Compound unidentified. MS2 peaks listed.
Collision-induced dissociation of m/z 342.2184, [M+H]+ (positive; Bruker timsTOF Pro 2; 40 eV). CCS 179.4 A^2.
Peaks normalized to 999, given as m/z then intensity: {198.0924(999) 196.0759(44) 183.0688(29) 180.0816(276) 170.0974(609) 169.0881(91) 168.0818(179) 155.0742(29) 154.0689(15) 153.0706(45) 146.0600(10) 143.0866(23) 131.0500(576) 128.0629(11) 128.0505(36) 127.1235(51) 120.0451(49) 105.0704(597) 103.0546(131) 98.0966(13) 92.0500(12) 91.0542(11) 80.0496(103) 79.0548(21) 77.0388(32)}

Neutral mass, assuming [M+H]+: 342.2184 - 1.0073 = 341.2111 Da.
10 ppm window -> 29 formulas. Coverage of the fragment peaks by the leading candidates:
C11H29FN7O2P +2.0 ppm, 71%
C20H27N3O2 +2.3 ppm, 96%
C15H28ClN7 +4.8 ppm, 64%
Most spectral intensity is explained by C20H27N3O2; it sits at +2.3 ppm with RDBE 9.
What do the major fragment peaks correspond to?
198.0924 C13H12NO+, loss of C7H16N2O
180.0816 C13H10N+, loss of C7H18N2O2
170.0974 C12H12N+, loss of C8H16N2O2
168.0818 C12H10N+, loss of C8H18N2O2
105.0704 C8H9+, loss of C12H19N3O2
For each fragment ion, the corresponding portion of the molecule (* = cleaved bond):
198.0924 *C(=O)c1cccn1CCc1ccccc1
170.0974 *c1cccn1CCc1ccccc1
168.0818 *c1cccn1CCc1ccccc1
105.0704 *CCc1ccccc1
Assigned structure c1ccccc1CCn1cccc1C(=O)N1CCN(CC(C)O)CC1; molecular formula C20H27N3O2.
